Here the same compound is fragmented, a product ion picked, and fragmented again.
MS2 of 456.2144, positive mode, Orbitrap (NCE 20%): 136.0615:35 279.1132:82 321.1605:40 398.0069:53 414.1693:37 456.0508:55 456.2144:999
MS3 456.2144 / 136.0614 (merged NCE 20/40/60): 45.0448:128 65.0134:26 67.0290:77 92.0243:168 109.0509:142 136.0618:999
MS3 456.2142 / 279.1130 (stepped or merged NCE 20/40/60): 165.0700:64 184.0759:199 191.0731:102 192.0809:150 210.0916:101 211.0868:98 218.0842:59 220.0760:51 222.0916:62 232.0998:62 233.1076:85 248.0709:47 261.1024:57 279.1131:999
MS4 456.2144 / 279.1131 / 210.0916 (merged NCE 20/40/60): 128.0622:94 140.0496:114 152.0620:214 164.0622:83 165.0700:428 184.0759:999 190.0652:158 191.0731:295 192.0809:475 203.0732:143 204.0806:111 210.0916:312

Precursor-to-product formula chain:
C25H26N7O2+, minus C20H20N2O2 gives C5H6N5+
C25H26N7O2+, minus C8H11N5 gives C17H15N2O2+, minus C3H3NO gives C14H12NO+
{"adduct": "[M+H]+", "formula": "C25H25N7O2", "smiles": "CC(Nc1ncnc(N)c1C#N)c1cc2cccc(-c3ccc(=O)n(C)c3)c2c(=O)n1C(C)C"}
